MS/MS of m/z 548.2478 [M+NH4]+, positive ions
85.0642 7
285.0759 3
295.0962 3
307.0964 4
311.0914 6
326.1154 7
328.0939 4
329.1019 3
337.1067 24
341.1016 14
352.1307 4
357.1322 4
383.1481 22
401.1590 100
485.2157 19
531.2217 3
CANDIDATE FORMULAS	C28H34O10 (-2.3 ppm), C24H30N6O8 (+2.8 ppm), C15H36ClFN6O11 (+4.7 ppm), C33H35FOS2 (+5.0 ppm); 208 CHNOPSFCl formulas within 5 ppm
FORMULA	C28H34O10
FRAGMENTS	531.2217 C28H35O10+, 485.2157 C27H33O8+, 401.1590 C22H25O7+, 383.1481 C22H23O6+, 352.1307 C21H20O5+, 328.0939 C18H16O6+, 311.0914 C18H15O5+, 85.0642 C5H9O+
NEUTRAL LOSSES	H3N (ammonia from the adduct) to 531.2217
NP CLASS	Shikimates and Phenylpropanoids > Lignans
SMILES	COc1cc2c(c(OC)c1OC)-c1c3cc4c(c1OCC(C)C(C)(O)C(=O)OC2C(C)(O)C(C)C3)OCO4
NAME	Gomisin D
INSTRUMENT	Orbitrap ID-X
COLLISION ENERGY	merged NCE 15/20/60
